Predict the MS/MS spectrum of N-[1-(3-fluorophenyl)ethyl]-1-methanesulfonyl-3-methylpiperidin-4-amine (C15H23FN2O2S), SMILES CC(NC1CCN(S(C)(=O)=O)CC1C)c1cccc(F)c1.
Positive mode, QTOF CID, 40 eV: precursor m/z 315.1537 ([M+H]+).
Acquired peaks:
69.070|6 = C5H9+, 77.039|9,
82.065|2 = C5H8N+, 96.082|11 = C6H10N+,
98.097|18 = C6H12N+, 103.055|57,
108.013|4 = C2H6NO2S+, 123.061|100 = C8H8F+,
176.075|20 = C7H14NO2S+
